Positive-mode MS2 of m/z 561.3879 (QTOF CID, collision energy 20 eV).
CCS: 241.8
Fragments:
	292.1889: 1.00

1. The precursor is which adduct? [2M+Na]+
2. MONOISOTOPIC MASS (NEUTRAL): 269.1991
3. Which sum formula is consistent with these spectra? C15H27NO3
4. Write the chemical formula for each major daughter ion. 292.1889 C15H27NNaO3+
